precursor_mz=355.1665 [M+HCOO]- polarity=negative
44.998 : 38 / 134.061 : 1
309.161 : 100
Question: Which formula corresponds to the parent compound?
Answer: C19H22N2O2
Question: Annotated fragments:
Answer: 309.161 C19H21N2O2-
Question: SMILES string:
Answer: Cc1cccc(C(=O)NCC(C)NC(=O)c2cccc(C)c2)c1
Question: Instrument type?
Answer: Orbitrap ID-X
Question: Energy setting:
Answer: NCE 20
